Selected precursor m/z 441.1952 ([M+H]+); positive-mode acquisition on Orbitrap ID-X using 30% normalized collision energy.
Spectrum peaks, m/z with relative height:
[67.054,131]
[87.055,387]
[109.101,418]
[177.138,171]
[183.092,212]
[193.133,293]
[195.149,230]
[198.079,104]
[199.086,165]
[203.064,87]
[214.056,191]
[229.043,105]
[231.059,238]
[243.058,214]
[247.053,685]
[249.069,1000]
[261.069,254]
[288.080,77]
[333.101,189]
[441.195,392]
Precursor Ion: C23H29N4O3S+
Fragments: 249.069 C12H13N2O2S+, 247.053 C12H11N2O2S+, 109.101 C8H13+
Formula: C23H28N4O3S
Smiles: Cc1ccc(N2CN(CC(=O)NCCC3=CCCCC3)S(=O)(=O)c3cccnc32)cc1
